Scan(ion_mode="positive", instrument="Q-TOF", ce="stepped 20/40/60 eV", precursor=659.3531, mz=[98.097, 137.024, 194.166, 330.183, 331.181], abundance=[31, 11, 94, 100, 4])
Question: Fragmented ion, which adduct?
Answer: [2M+H]+
Question: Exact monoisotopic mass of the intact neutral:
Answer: 329.1739
Question: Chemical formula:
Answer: C18H23N3O3
Question: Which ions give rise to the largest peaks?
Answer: 194.166 C11H20N3+; 137.024 C7H5O3+; 98.097 C6H12N+
Question: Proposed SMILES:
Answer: Cc1cc(C)n(CC2CCN(C(=O)c3c(O)cccc3O)CC2)n1
